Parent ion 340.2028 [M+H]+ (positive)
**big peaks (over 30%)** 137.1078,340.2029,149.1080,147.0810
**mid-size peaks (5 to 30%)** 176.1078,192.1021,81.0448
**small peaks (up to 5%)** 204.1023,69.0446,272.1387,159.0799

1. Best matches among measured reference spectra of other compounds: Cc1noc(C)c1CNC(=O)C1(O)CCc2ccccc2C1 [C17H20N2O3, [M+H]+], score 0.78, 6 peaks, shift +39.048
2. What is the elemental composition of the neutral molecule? C20H25N3O2
3. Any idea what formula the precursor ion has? C20H26N3O2+
4. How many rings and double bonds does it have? 10
5. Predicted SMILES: COc1cccc2c1C(C(=O)NCc1cnn(CC3CCC3)c1)CC2
6. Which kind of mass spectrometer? Bruker timsTOF Pro 2
7. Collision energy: 20 eV
8. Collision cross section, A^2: 183.0
